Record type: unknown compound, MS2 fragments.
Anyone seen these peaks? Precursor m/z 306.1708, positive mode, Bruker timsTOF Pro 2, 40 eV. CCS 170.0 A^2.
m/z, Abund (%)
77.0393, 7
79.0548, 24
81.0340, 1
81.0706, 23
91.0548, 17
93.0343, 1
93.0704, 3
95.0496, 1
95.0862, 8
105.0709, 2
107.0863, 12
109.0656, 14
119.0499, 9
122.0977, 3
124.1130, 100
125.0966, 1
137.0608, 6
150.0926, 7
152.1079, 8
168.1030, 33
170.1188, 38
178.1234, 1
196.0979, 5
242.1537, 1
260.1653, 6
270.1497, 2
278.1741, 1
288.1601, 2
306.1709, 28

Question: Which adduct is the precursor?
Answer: [M+H]+
Question: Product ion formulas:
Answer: 170.1188 C9H16NO2+, 168.1030 C9H14NO2+, 124.1130 C8H14N+
Question: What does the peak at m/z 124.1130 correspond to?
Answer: C8H14N+
Question: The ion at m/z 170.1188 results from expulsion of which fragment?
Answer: C8H8O2
Question: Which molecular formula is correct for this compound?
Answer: C17H23NO4
Question: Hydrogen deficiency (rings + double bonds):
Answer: 7
Question: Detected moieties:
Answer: carboxylic acid; amide; pyrrolidine
Question: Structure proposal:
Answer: O=C(C1CC2OC1C1CC21)N1CC2CCCCC2(C(=O)O)C1
